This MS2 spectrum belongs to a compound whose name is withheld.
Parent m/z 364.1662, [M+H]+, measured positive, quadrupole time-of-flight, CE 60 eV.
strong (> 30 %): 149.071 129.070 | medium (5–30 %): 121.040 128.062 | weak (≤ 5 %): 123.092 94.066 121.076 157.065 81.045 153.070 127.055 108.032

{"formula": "C21H21N3O3", "smiles": "c1(C(CC(=O)O)NC(=O)c2cnn3c2CCCC3)ccc2ccccc2c1", "name": "(3S)-3-(naphthalen-2-yl)-3-({4H,5H,6H,7H-pyrazolo[1,5-a]pyridin-3-yl}formamido)propanoic acid"}
